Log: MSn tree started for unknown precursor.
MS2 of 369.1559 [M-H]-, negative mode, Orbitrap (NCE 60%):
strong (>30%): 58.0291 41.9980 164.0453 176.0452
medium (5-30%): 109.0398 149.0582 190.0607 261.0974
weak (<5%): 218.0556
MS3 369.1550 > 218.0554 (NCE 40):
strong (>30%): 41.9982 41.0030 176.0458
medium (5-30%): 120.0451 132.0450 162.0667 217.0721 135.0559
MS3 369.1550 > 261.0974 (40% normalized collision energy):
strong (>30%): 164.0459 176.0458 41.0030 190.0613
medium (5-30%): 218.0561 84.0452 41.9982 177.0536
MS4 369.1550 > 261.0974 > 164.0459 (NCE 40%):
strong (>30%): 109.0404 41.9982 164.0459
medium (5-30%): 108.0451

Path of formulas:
C19H21N4O4- -(C9H13NO)-> C10H8N3O3-
C19H21N4O4- -(C7H8O)-> C12H13N4O3- -(C5H7NO)-> C7H6N3O2-
{"formula": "C19H22N4O4", "smiles": "Cc1[nH]c2cc(=O)[nH]n2c(=O)c1CCC(=O)NC(CO)Cc1ccccc1", "name": "N-(1-benzyl-2-hydroxy-ethyl)-3-(5-methyl-2,7-dioxo-1,4-dihydropyrazolo[1,5-a]pyrimidin-6-yl)propanamide"}
